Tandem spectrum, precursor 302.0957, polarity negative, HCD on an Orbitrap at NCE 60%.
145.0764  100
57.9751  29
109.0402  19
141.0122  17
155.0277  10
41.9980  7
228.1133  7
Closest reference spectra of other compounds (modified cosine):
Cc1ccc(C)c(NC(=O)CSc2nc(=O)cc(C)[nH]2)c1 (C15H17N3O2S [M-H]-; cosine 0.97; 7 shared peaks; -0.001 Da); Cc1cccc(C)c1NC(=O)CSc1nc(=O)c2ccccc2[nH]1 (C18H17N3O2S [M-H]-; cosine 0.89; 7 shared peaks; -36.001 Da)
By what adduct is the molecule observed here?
[M-H]-
State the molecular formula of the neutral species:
C15H17N3O2S
Which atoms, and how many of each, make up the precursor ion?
C15H16N3O2S-
Loss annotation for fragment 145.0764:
C6H7NO2S
Which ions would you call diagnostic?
41.9980 = cyanate
Annotated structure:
O=C(NC1CCC(Oc2cnccn2)CC1)c1cccs1
